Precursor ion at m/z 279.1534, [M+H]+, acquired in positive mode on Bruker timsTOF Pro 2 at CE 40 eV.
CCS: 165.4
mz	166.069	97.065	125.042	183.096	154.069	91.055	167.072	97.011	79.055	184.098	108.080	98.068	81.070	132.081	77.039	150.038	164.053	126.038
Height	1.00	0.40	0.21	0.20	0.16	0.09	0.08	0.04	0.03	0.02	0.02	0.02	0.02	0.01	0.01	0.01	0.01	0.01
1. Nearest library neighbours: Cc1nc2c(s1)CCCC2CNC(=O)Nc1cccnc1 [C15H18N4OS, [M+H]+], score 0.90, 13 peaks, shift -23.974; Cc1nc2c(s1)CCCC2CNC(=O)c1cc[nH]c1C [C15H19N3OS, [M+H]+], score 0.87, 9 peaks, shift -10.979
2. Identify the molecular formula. C15H22N2OS
3. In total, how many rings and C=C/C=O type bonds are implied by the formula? 6
4. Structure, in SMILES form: Cc1nc2c(s1)CCCC2CNC(=O)C1CC1(C)C
